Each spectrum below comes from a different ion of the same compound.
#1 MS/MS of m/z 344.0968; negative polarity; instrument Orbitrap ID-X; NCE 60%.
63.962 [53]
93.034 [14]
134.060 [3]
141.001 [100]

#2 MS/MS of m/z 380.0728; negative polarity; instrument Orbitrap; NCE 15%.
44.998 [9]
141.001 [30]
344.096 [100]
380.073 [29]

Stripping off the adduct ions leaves 345.1041 from 344.0968 as [M-H]-; 345.1034 from 380.0728 as [M+Cl]-.
- Determine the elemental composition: C18H19NO4S
- Exercise: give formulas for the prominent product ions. from the [M-H]- precursor, 63.962 O2S-
- Compound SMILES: CC(=O)c1cccc(NC(=O)CCCS(=O)(=O)c2ccccc2)c1
